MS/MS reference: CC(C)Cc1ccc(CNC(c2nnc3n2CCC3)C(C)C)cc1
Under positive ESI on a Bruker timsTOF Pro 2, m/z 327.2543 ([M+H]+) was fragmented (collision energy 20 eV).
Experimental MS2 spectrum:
110.072	38	C5H8N3+
147.118	37	C11H15+
218.191	100	C15H24N+
327.255	4	C20H31N4+
Ion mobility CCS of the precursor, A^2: 180.0
